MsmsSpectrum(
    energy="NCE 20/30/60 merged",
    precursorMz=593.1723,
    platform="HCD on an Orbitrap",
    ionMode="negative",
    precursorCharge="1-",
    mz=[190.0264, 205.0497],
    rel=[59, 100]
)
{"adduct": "[M+HCOO]-", "formula": "C23H32O15", "fragments": "205.0497 C11H9O4-, 190.0264 C10H6O4-", "class": "Cinnamic acids and derivatives / Hydroxycinnamic acids and derivatives", "smiles": "COc1cc(C=CC(=O)OC2C(O)C(CO)OC2(CO)OC2OC(CO)C(O)C(O)C2O)cc(OC)c1O", "name": "Sibiricose A6", "main_family": "Polygalaceae"}
